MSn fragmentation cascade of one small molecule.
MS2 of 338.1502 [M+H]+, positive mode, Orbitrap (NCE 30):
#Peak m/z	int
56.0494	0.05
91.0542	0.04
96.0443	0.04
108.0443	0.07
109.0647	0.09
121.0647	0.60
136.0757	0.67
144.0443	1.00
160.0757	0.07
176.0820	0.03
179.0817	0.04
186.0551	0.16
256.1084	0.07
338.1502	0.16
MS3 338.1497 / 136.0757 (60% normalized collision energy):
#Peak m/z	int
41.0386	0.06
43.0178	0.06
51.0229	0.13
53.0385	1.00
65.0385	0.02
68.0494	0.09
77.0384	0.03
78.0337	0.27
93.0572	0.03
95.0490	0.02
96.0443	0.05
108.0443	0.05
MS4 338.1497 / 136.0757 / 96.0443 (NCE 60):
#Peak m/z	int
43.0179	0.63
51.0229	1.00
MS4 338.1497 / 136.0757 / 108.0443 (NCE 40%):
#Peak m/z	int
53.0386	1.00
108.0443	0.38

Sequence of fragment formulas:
C19H20N3O3+, minus C11H10N2O2 gives C8H10NO+, minus C3H4 gives C5H6NO+
C19H20N3O3+, minus C11H10N2O2 gives C8H10NO+, minus C2H4 gives C6H6NO+
Formula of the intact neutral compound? C19H19N3O3. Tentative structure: CCC(=NNC(=O)c1c(-c2ccccc2)noc1C)c1ccc(C)o1.
